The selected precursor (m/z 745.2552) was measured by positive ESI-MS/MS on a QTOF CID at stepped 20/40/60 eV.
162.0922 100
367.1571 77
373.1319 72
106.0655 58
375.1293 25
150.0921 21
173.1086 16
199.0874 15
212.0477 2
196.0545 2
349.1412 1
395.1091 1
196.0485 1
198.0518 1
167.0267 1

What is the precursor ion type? [2M+H]+
Molecular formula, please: C20H21ClN2O3
Deduce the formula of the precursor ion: C40H43Cl2N4O6+
Proposed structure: CCNC(=O)c1ccc(CNC(=O)Cc2cc(Cl)cc3c2OCC3)cc1
